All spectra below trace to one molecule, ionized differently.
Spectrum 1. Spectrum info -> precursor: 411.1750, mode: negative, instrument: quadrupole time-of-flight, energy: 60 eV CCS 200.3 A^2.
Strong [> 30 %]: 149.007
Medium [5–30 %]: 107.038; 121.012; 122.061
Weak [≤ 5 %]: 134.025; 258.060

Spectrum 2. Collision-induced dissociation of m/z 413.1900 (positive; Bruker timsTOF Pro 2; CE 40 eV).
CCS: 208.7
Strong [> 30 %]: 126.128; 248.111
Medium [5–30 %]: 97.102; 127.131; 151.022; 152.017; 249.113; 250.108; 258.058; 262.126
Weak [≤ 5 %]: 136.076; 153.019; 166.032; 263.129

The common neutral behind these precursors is 412.1823 from 411.1750 as [M-H]-; 412.1827 from 413.1900 as [M+H]+.
Formula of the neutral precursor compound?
C23H28N2O3S
What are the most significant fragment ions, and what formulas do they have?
from the [M+H]+ precursor, 262.126 C15H20NOS+, 248.111 C14H18NOS+, 152.017 C7H6NOS+, 151.022 C8H7OS+, 126.128 C8H16N+
Any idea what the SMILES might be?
COc1cccc(NC(=O)c2ccccc2SCC(=O)NCC2CCCCC2)c1
